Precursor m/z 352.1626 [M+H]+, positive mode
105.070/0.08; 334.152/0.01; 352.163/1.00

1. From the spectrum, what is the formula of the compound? C18H20F3N3O
2. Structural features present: amide; benzene ring; pyrazole; trifluoromethyl
3. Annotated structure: O=C(Cn1nc(C(F)(F)F)c2c1CCCC2)NCCc1ccccc1
4. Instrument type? Orbitrap ID-X
5. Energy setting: NCE 15%
